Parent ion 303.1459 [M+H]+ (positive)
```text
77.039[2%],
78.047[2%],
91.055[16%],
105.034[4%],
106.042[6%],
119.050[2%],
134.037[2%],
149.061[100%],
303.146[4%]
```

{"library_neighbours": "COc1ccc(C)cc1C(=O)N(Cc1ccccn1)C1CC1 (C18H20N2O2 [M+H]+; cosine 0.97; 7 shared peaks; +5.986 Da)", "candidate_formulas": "C15H18N4O3 (+2.4 ppm), C10H19ClN8O (+5.3 ppm), C10H16F2N8O (-9.6 ppm); 32 CHNOPSFCl formulas within 10 ppm", "formula": "C15H18N4O3", "fragments": "149.061 C9H9O2+, 106.042 C5H4N3+, 105.034 C7H5O+, 91.055 C7H7+", "rdbe": "9", "smiles": "COc1cc(C)ccc1C(=O)NC1CCOC1c1ncn[nH]1", "instrument": "Bruker timsTOF Pro 2", "collision_energy": "stepped 20/40/60 eV", "ccs": "170.3"}
